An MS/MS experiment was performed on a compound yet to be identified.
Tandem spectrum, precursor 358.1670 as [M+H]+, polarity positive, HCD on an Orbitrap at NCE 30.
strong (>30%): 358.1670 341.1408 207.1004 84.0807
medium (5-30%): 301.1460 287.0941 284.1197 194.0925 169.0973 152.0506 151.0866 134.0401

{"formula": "C18H20FN5O2", "smiles": "Cn1c(=O)cc(N2CCCC(N)C2)n(Cc2cc(F)ccc2C#N)c1=O", "name": "Trelagliptin"}
